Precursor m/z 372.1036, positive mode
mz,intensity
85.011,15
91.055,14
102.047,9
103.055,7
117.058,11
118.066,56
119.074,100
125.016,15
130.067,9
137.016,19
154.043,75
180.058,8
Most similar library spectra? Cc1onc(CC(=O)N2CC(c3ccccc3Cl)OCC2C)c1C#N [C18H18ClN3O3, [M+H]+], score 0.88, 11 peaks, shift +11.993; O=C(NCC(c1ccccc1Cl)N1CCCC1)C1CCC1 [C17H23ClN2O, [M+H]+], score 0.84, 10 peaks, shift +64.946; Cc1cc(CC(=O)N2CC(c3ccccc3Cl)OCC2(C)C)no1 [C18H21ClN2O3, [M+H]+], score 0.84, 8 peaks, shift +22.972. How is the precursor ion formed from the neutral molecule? [M+H]+. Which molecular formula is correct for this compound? C17H22ClNO4S. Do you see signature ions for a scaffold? 125.016 = chlorobenzyl; 91.055 = benzyl/tropylium. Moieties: amide; sulfone; benzene ring; morpholine; aryl chloride. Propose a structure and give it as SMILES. O=S1(=O)CCCCC1C(=O)N1CC(c2cccc(Cl)c2)OCC1C. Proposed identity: 2-[2-(3-chlorophenyl)-5-methylmorpholine-4-carbonyl]-1lambda6-thiane-1,1-dione. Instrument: Bruker timsTOF Pro 2. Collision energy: 60 eV. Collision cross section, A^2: 179.4.
